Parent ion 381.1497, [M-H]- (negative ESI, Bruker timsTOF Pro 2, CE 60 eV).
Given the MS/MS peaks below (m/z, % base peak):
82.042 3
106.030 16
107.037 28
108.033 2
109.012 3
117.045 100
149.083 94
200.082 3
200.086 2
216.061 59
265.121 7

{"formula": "C19H22N6OS", "smiles": "CC(C)n1nccc1NC(=O)CSc1nc(C2CC2)n(-c2ccccc2)n1"}
